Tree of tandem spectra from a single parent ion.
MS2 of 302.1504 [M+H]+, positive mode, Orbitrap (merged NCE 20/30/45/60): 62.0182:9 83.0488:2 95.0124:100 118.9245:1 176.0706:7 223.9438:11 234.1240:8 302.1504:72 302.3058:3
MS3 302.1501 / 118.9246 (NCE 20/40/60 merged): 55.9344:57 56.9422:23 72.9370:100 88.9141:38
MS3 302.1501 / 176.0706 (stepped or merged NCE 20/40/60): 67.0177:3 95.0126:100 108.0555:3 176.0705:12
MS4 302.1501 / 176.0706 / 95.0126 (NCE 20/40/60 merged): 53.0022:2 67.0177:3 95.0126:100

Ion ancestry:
C16H20N3O3+, minus C6H10N2O gives C10H10NO2+, minus C5H7N gives C5H3O2+
{"formula": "C16H19N3O3", "smiles": "C1CC1c1noc(CC2CCN(C(=O)c3ccco3)CC2)n1"}
